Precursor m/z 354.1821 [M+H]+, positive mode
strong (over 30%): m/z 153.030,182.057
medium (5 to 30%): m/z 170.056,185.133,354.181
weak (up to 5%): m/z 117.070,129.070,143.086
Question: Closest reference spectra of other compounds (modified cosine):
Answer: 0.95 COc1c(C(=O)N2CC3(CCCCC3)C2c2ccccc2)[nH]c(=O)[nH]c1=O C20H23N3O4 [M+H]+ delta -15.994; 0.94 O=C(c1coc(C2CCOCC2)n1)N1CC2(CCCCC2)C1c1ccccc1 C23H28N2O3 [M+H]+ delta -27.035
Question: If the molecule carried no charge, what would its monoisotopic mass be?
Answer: 353.1739
Question: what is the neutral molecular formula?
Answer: C20H23N3O3
Question: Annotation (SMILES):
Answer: Cn1c(=O)[nH]cc(C(=O)N2CC3(CCCCC3)C2c2ccccc2)c1=O
Question: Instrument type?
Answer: Bruker timsTOF Pro 2
Question: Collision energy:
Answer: 20 eV
Question: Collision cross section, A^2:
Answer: 186.9
